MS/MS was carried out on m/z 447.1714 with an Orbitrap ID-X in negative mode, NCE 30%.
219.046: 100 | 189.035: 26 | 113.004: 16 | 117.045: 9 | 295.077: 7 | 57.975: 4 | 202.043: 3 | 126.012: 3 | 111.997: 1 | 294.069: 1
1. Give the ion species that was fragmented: [M-H]-
2. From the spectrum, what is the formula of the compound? C22H24N8OS
3. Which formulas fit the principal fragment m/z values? 295.077 C14H11N6S-
4. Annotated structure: CN(C)c1nc(N)nc(CSc2nnc(CCc3ccccc3O)n2-c2ccccc2)n1
